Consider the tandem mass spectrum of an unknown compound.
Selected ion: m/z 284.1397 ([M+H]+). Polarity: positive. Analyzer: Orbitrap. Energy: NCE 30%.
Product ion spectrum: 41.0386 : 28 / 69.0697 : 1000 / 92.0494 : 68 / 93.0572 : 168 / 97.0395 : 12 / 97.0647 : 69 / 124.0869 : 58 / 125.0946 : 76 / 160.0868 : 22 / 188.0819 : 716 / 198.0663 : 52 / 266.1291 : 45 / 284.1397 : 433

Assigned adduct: [M+H]+. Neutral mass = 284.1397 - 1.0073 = 283.1324 Da.
Candidates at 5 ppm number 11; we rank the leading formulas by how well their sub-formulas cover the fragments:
C16H17N3O2 +1.2 ppm, 100%
C7H19FN7O2P +0.8 ppm, 97%
C11H18ClN7 +4.2 ppm, 95%
C8H19ClFN7O +0.2 ppm, 94%
Coverage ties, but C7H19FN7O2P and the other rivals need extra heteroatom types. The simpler C16H17N3O2 is right (+1.2 ppm; RDBE 10).
Product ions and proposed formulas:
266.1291 C16H16N3O+, loss of water (H2O)
198.0663 C11H8N3O+, loss of C5H10O
188.0819 C10H10N3O+, loss of C6H8O
97.0647 C6H9O+, loss of C10H9N3O
93.0572 C6H7N+, loss of C10H11N2O2
92.0494 C6H6N+, loss of C10H12N2O2
69.0697 C5H9+, loss of C11H9N3O2
Annotation: O=C(Nc1ccc(Oc2cnccn2)cc1)C1CCCC1, C16H17N3O2
